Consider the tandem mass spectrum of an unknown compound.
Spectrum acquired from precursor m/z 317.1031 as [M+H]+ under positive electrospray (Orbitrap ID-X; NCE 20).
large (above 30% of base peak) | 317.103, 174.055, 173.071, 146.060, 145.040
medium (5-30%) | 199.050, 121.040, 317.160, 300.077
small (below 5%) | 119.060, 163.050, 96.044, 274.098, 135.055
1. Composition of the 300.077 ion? C18H10N3O2+
2. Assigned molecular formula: C18H12N4O2
3. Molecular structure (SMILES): O=C(Nc1cc(-c2ccccn2)no1)c1ccc2ccccc2n1
4. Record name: N-[3-(PYRIDIN-2-YL)-1,2-OXAZOL-5-YL]QUINOLINE-2-CARBOXAMIDE
